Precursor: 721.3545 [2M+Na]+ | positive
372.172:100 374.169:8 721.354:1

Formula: C18H27N3O2S
Precursor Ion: C36H54N6NaO4S2+
Instrument: Bruker timsTOF Pro 2
Collision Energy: 20 eV
Ccs: 258.7
